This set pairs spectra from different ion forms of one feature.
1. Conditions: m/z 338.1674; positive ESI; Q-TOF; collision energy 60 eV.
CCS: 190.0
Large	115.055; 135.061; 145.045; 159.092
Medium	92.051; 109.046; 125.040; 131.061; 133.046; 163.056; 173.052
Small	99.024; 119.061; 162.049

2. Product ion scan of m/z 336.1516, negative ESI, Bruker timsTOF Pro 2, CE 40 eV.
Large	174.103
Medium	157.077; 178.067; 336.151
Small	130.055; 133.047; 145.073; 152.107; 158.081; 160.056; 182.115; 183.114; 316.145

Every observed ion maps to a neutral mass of 337.1601 from 338.1674 as [M+H]+; 337.1589 from 336.1516 as [M-H]-.
{"formula": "C20H20FN3O", "fragments": "from the [M+H]+ precursor, 163.056 C10H8FO+; 145.045 C10H6F+; 135.061 C9H8F+; 133.046 C9H6F+; 109.046 C7H6F+", "smiles": "O=C(NCCCc1nc2ccccc2[nH]1)C1CC1c1ccc(F)cc1"}
